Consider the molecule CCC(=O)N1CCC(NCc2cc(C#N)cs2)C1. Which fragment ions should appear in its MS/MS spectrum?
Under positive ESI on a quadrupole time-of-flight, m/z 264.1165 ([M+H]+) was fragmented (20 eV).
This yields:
strong (>30%): 122.006 [C6H4NS+]
medium (5-30%): 264.117 [C13H18N3OS+] 208.091 [C10H14N3S+] 85.077 [C4H9N2+]
weak (<5%): 191.064 [C10H11N2S+] 141.103 [C7H13N2O+]
CCS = 156.5
